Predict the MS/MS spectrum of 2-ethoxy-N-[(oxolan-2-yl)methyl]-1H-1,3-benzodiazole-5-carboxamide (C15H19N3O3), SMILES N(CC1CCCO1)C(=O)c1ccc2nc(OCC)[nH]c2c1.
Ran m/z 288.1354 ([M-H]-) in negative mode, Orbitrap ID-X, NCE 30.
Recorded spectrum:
strong (>30%): 260.1034 [C13H14N3O3-] 288.1349 [C15H18N3O3-]
medium (5-30%): 259.0956 [C13H13N3O3-]
